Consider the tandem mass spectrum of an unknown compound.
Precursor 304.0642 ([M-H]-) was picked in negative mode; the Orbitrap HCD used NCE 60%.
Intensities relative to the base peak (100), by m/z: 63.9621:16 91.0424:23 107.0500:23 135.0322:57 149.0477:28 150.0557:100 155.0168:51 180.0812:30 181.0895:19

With [M-H]- as the ion type, we get M = 304.0642 + 1.0073 = 305.0715.
Only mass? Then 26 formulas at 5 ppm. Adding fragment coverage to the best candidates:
C9H16N5O3PS +1.1 ppm, 100%
C15H15NO4S -2.3 ppm, 100%
C8H15N7O2S2 -4.6 ppm, 95%
Result: C15H15NO4S (-2.3 ppm, RDBE 9). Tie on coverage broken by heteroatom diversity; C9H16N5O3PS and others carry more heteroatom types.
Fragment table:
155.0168 C7H7O2S-, loss of C8H7NO2
150.0557 C8H8NO2-, loss of C7H6O2S
149.0477 C8H7NO2-, loss of C7H7O2S
135.0322 C7H5NO2-, loss of C8H9O2S
91.0424 C6H5N-, loss of C9H9O4S
For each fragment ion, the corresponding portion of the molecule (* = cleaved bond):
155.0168 *S(=O)(=O)c1ccc(C)cc1
150.0557 *Nc1cccc(C(=O)OC)c1
149.0477 *Nc1cccc(C(=O)OC)c1
135.0322 *Nc1cccc(C(=O)O*)c1
The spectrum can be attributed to MSAB, C15H15NO4S, COC(=O)c1cccc(NS(=O)(=O)c2ccc(C)cc2)c1.
Classification: Toluenes
